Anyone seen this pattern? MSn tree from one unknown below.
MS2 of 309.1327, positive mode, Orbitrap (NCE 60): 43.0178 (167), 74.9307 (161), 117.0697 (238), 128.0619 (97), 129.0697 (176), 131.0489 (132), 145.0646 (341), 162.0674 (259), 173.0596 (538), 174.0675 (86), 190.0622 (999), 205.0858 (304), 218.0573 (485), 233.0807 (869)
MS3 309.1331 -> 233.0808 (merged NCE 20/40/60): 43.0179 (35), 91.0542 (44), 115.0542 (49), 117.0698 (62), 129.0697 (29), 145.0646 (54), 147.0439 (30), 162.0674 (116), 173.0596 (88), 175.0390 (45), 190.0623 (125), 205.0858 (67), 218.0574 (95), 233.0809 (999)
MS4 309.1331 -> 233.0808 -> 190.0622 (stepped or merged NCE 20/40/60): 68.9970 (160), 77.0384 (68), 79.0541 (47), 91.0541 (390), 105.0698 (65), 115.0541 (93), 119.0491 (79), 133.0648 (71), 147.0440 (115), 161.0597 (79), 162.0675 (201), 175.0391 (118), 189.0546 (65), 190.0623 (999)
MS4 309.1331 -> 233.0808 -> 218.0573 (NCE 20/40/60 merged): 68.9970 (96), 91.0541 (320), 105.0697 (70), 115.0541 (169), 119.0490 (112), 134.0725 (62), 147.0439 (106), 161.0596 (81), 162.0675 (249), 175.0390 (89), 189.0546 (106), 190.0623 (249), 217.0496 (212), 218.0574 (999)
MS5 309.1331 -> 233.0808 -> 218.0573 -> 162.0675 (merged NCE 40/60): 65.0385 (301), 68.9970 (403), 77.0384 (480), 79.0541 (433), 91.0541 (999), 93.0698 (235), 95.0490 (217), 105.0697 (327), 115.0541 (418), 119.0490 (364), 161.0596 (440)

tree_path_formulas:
C16H21O6+ -(C3H8O2)-> C13H13O4+ -(C2H3O)-> C11H10O3+
C16H21O6+ -(C3H8O2)-> C13H13O4+ -(CH3)-> C12H10O4+ -(C2O2)-> C10H10O2+
{"adduct": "[M+H]+", "formula": "C16H20O6", "smiles": "c12cc(OC)c(O)cc1oc(=O)c(CCOCCOC)c2C"}
